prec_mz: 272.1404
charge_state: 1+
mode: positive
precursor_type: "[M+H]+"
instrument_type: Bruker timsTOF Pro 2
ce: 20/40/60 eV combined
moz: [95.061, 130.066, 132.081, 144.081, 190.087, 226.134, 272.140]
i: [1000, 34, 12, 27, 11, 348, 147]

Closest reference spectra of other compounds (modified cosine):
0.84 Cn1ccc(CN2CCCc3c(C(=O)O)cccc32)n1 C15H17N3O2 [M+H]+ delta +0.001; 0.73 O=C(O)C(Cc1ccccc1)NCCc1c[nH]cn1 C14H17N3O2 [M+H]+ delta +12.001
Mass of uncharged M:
271.1321
Formula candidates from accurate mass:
C15H17N3O2 (+3.9 ppm), C11H23ClFNO3 (-7.1 ppm), C8H14FN9O (+9.5 ppm); 19 CHNOPSFCl formulas within 10 ppm
Molecular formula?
C15H17N3O2
Main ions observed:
226.134 C14H16N3+, 130.066 C9H8N+, 95.061 C5H7N2+
Ring/double-bond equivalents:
9
Substructure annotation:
carboxylic acid; aniline nitrogen; benzene ring; pyrazole
Which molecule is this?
1-[(1-methyl-1H-pyrazol-3-yl)methyl]-1,2,3,4-tetrahydroquinoline-4-carboxylic acid
Q: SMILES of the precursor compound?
C(=O)(O)C1CCN(Cc2ccn(C)n2)c2ccccc21
